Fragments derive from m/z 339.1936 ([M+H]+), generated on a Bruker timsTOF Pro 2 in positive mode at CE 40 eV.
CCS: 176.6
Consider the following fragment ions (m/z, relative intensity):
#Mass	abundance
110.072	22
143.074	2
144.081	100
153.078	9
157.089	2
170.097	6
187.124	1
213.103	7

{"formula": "C18H22N6O", "smiles": "n12c(cc3ccccc31)CN(C(=O)NCc1n[nH]c(CC)n1)CCC2"}
